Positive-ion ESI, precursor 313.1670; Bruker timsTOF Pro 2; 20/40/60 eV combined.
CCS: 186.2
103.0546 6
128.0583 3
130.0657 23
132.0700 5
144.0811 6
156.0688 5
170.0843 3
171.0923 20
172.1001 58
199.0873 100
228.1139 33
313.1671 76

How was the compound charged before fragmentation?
[M+H]+
Molecular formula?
C17H20N4O2
Formula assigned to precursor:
C17H21N4O2+
Peak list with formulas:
228.1139 C13H14N3O+, 199.0873 C12H11N2O+, 172.1001 C11H12N2+, 171.0923 C11H11N2+, 156.0688 C10H8N2+, 144.0811 C10H10N+, 130.0657 C9H8N+, 128.0583 C5H8N2O2+
What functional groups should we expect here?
amide; benzene ring; pyrazole
Structure, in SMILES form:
C(=O)(NC)C1CN(C(=O)c2ccc(-n3nc(C)cc3C)cc2)C1
